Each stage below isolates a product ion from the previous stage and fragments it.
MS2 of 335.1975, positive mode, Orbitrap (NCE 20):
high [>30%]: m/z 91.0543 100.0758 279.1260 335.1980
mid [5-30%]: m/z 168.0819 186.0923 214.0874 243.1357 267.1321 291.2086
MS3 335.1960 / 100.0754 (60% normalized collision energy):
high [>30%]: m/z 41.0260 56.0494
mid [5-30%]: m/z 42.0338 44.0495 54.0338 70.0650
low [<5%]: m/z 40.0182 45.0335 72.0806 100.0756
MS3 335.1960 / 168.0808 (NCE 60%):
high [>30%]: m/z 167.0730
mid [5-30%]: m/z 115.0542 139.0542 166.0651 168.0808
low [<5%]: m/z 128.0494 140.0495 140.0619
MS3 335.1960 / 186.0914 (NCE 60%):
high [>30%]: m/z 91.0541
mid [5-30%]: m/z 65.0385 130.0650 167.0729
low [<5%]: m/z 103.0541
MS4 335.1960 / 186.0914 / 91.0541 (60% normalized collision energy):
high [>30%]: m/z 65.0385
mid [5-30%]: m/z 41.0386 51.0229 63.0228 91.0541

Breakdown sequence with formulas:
C18H27N2O4+, minus C13H17NO3 gives C5H10NO+
C18H27N2O4+, minus C6H17NO4 gives C12H10N+
C18H27N2O4+, minus C6H15NO3 gives C12H12NO+, minus C5H5NO gives C7H7+
How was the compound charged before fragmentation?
[M+H]+
Best-fit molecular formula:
C18H26N2O4
SMILES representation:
O=C(OCc1ccccc1)N1CCCC(O)(CN2CCOCC2)C1
